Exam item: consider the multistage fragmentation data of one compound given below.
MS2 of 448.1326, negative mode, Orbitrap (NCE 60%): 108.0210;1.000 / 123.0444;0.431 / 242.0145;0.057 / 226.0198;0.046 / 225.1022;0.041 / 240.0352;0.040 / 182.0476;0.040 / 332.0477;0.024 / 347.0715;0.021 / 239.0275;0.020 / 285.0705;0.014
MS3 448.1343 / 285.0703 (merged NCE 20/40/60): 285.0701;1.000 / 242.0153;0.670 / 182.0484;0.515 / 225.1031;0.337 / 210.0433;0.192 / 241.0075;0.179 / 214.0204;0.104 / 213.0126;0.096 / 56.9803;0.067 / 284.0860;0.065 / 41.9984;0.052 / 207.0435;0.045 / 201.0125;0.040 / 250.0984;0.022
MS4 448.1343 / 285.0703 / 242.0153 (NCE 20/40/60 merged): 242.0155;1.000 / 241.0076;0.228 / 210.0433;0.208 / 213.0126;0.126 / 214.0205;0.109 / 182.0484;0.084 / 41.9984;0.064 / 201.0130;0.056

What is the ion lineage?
C24H22N3O4S-, minus C9H9NO2 gives C15H13N2O2S-, minus C3H7 gives C12H6N2O2S-
{"adduct": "[M-H]-", "formula": "C24H23N3O4S", "smiles": "COc1ccccc1OCC(=O)Nc1ccc2c(c1)Sc1ncccc1C(=O)N2C(C)C"}
